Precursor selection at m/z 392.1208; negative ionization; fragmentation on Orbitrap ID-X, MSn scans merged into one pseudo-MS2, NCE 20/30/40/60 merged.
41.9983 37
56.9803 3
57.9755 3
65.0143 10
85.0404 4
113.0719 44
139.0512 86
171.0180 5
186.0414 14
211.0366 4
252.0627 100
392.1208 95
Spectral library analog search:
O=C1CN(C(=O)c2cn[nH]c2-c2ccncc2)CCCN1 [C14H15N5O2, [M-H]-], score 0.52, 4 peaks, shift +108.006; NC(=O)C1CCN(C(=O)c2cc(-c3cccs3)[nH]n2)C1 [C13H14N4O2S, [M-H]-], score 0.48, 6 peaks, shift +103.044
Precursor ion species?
[M-H]-
Possible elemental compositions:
C12H23F4N5OS2 (+0.2 ppm), C15H22F6NO2P (-2.9 ppm), C17H23N5O2S2 (-3.2 ppm), C12H27Cl2FN5O2P (+4.4 ppm), C19H18F3N3O3 (-5.0 ppm); 71 CHNOPSFCl formulas within 5 ppm
What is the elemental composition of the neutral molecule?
C17H23N5O2S2
What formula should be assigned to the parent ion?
C17H22N5O2S2-
Contained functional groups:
amide, urea, pyrrolidine, thiazole
2D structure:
Cc1nc(NC(=O)N2CCCC2C(N)=O)sc1-c1csc(C(C)(C)C)n1
Can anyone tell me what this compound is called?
A66
